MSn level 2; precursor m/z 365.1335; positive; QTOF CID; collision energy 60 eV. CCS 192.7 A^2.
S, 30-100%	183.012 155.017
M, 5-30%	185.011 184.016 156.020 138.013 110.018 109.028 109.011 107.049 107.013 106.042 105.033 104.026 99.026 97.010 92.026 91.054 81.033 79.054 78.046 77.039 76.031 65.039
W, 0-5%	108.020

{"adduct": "[M+H]+", "formula": "C18H21FN2O3S", "groups": "amide, sulfone, tertiary amine, benzene ring, aryl fluoride", "smiles": "S(C)(=O)(=O)c1cccc(C(=O)NCC(c2cccc(F)c2)N(C)C)c1"}
